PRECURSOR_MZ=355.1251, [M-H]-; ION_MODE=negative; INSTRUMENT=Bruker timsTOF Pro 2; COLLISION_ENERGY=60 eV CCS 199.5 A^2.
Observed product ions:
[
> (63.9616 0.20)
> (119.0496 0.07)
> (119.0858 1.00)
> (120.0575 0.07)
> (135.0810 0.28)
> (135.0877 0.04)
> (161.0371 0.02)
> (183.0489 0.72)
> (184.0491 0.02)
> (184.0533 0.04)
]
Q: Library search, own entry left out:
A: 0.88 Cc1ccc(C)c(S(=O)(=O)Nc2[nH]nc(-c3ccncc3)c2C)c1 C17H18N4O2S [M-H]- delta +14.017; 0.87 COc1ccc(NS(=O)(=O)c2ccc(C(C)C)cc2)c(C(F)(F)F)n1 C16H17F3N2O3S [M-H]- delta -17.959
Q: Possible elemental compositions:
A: C15H18F6N2O (+0.1 ppm), C17H22ClF5 (-1.8 ppm), C9H22FN8O2PS (+4.4 ppm), C18H20N4O2S (+4.7 ppm), C15H21F5N2S (-6.1 ppm); 84 CHNOPSFCl formulas within 10 ppm
Q: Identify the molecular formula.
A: C18H20N4O2S
Q: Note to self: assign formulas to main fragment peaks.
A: 183.0489 C9H11O2S-, 119.0858 C9H11-, 63.9616 O2S-
Q: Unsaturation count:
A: 11
Q: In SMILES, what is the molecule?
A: CC(C)c1cccc(S(=O)(=O)Nc2cn(Cc3ccccc3)nn2)c1
